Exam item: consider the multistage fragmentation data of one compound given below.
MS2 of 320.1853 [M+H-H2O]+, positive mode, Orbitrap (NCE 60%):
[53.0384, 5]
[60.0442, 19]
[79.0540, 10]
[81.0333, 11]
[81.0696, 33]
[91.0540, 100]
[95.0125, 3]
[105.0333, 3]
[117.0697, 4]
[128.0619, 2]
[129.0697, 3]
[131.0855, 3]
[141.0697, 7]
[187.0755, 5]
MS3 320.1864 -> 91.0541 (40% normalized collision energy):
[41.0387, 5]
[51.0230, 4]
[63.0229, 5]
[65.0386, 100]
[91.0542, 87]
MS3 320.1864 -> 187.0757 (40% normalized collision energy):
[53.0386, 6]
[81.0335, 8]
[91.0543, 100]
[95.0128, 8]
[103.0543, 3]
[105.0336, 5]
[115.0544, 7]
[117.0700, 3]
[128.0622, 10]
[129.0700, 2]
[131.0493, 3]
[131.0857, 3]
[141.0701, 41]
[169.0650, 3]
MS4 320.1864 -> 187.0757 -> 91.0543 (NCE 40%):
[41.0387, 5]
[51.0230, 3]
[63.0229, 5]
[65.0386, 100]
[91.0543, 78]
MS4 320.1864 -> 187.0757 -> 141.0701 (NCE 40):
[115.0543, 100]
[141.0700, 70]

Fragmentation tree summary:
C18H26NO4+ -(C11H19NO4)-> C7H7+
C18H26NO4+ -(C6H15NO2)-> C12H11O2+ -(C5H4O2)-> C7H7+
C18H26NO4+ -(C6H15NO2)-> C12H11O2+ -(CH2O2)-> C11H9+
FORMULA	C18H27NO5
SMILES	CC(C)(O)CC(CO)NC(=O)CC(O)CC(=O)Cc1ccccc1
